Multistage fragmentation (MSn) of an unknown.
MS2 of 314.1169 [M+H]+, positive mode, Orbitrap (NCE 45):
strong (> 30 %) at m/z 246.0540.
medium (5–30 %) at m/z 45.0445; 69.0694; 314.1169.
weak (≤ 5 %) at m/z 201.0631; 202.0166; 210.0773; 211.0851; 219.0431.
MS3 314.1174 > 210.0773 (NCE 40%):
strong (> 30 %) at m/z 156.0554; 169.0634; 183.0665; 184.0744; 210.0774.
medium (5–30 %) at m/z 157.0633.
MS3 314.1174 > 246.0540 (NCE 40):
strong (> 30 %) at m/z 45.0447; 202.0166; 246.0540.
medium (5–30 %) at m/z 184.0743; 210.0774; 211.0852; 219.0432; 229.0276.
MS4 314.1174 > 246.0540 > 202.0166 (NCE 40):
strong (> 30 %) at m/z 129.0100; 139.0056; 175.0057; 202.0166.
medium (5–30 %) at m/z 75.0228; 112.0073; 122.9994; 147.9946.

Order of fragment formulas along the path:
C16H17ClN5+ -(C5H9Cl)-> C11H8N5+
C16H17ClN5+ -(C5H8)-> C11H9ClN5+ -(CH4N2)-> C10H5ClN3+
Q: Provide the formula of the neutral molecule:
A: C16H16ClN5
Q: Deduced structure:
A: Clc1ccccc1-n1ncc2c(NC3CCCC3)ncnc21
